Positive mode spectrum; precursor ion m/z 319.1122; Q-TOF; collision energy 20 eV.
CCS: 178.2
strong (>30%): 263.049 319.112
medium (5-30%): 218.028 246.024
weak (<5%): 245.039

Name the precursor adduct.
[M+H]+
Identify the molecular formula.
C16H18N2O3S
Write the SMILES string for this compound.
CC(C)(C)NC(=O)Cc1csc(-c2ccc3c(c2)OCO3)n1
